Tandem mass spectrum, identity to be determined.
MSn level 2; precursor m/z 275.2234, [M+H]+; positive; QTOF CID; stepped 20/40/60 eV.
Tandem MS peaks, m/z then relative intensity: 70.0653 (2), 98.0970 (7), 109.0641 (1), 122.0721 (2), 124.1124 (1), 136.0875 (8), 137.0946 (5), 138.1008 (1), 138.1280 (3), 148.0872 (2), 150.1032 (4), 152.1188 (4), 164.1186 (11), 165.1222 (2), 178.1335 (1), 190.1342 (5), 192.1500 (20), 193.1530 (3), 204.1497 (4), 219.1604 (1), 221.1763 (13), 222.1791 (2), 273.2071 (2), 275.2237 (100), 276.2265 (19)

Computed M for [M+H]+: 275.2234 - 1.0073 = 274.2161
Of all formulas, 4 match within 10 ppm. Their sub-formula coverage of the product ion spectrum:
C16H26N4 +1.4 ppm, 78%
C13H27FN4O -2.8 ppm, 11%
C15H30O4 +6.3 ppm, 13%
Discriminating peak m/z 98.0970: C16H26N4 explains as C6H12N+; C15H30O4 has no candidate.
Since C16H26N4 explains more fragment intensity than any rival, it was chosen (+1.4 ppm, RDBE 6).
How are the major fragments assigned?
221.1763 C12H21N4+, loss of C4H6
192.1500 C11H18N3+, loss of C5H9N
190.1342 C11H16N3+, loss of C5H11N
164.1186 C9H14N3+, loss of C7H13N
137.0946 C7H11N3+, loss of C9H16N
136.0875 C7H10N3+, loss of C9H17N
98.0970 C6H12N+, loss of C10H15N3
Likely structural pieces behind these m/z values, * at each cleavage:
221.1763 *N1CCCC(c2nnc3n2CCCCC3)C1
137.0946 *c1nnc2n1CCCCC2
136.0875 *c1nnc2n1CCCCC2
Here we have 1-(cyclopropylmethyl)-3-{5H,6H,7H,8H,9H-[1,2,4]triazolo[4,3-a]azepin-3-yl}piperidine, C16H26N4, whose SMILES is C1CCc2nnc(C3CCCN(CC4CC4)C3)n2CC1.
